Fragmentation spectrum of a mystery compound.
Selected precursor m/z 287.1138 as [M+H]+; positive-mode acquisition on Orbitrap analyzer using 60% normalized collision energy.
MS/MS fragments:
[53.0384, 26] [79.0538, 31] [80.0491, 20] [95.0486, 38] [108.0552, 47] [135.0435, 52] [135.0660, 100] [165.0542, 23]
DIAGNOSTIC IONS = 135.0435 = methylenedioxybenzyl or methoxybenzoyl
FORMULA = C14H14N4O3
SMILES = COc1cc2c(cc1CNc1n[nH]c(C)c1C#N)OCO2
